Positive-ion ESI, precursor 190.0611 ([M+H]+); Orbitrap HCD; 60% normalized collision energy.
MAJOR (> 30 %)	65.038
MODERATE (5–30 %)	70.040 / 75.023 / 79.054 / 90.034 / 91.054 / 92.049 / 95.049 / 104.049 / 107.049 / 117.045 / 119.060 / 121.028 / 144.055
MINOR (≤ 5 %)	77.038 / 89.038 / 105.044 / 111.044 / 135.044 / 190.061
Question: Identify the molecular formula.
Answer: C9H7N3O2
Question: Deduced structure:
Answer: O=C(O)c1cccc(-n2cncn2)c1
